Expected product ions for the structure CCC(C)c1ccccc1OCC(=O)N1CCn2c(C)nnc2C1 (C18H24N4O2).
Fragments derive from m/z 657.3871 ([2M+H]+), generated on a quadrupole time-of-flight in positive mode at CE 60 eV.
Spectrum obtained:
strong (>30%): 137.0823 329.1975
medium (5-30%): 139.0975 151.0975 180.1012 273.1345
weak (<5%): 138.0810 163.1144
CCS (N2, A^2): 254.2
